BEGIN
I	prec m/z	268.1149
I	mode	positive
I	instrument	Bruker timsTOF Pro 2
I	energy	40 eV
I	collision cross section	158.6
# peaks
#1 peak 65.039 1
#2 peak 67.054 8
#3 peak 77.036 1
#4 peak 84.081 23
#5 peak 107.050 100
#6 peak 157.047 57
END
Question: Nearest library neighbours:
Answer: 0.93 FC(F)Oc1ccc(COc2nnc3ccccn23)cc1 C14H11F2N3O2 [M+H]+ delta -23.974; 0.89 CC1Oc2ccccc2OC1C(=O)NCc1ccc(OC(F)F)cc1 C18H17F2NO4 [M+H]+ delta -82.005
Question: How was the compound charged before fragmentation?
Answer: [M+H-CH3OH]+
Question: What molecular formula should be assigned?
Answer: C15H19F2NO3
Question: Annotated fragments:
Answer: 157.047 C8H7F2O+; 107.050 C7H7O+; 84.081 C5H10N+; 67.054 C5H7+
Question: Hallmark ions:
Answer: 107.050 = hydroxybenzyl
Question: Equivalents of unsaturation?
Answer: 6
Question: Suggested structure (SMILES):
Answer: COCC1CCC1NC(=O)Cc1ccc(OC(F)F)cc1
Question: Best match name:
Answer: 2-[4-(difluoromethoxy)phenyl]-N-[(1R,2S)-2-(methoxymethyl)cyclobutyl]acetamide
